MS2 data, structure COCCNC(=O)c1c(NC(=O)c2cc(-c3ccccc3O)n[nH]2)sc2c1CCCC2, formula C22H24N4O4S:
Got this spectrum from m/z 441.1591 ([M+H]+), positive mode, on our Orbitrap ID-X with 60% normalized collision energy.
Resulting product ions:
44.0494 22
131.0490 28
180.0478 303
187.0503 102
205.0608 999
206.0271 25
366.0908 21
